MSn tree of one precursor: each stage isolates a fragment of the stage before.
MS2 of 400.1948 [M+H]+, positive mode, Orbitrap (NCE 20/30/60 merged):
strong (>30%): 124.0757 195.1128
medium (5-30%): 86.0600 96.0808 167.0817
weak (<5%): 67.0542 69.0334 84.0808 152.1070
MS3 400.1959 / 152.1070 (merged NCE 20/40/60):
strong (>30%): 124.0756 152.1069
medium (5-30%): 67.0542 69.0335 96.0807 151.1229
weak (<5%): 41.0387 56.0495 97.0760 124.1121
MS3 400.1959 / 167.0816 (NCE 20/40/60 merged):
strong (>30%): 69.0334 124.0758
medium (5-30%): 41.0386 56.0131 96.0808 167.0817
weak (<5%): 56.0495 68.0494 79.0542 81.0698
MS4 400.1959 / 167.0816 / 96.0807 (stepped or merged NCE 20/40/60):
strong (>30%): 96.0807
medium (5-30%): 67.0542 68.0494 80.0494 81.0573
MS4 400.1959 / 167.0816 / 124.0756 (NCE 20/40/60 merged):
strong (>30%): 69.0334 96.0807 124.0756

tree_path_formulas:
C18H25F3N5O2+, minus C9H11F3N4O gives C9H14NO+
C18H25F3N5O2+, minus C10H14F3N3 gives C8H11N2O2+, minus C2HNO2 gives C6H10N+
C18H25F3N5O2+, minus C10H14F3N3 gives C8H11N2O2+, minus CHNO gives C7H10NO+
Question: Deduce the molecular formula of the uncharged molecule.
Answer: C18H24F3N5O2
Question: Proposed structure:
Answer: O=C(Nc1cn(CC(F)(F)F)nc1C1CC1)N1CCC(N2CCCC2=O)CC1
